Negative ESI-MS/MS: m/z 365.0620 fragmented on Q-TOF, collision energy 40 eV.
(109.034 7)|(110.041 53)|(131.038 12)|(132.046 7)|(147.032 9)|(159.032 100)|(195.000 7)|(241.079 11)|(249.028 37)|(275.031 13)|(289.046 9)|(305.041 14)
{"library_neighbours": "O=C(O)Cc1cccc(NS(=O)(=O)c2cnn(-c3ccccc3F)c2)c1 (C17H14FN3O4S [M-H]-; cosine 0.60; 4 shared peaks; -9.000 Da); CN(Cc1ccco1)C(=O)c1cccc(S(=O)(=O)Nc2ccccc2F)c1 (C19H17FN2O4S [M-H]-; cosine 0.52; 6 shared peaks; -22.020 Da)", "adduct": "[M-H]-", "formula": "C16H15FN2O5S", "fragments": "305.041 C14H10FN2O3S-, 275.031 C13H8FN2O2S-, 147.032 C8H5NO2-, 131.038 C8H5NO-, 110.041 C6H5FN-", "groups": "ester; amide; methoxy; aniline nitrogen; sulfonamide; benzene ring; aryl fluoride", "smiles": "COC(=O)CNC(=O)c1cccc(S(=O)(=O)Nc2ccc(F)cc2)c1", "name": "methyl 2-({3-[(4-fluorophenyl)sulfamoyl]phenyl}formamido)acetate"}
